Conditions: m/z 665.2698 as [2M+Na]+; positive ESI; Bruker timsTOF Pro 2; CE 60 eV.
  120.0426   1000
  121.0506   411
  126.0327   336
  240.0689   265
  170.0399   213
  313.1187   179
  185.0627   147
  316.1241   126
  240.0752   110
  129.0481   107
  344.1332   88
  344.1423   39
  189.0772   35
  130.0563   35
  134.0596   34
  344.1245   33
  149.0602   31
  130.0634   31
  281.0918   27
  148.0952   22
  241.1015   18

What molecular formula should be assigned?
C15H17F2N5O
Peak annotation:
189.0772 C9H9N4O+; 134.0596 C8H8NO+
Structural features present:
amide; benzene ring
SMILES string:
CC1(CC(F)F)CN(C(=O)Cn2nnnc2-c2ccccc2)C1
Name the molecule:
1-[3-(2,2-difluoroethyl)-3-methylazetidin-1-yl]-2-(5-phenyl-1H-1,2,3,4-tetrazol-1-yl)ethan-1-one
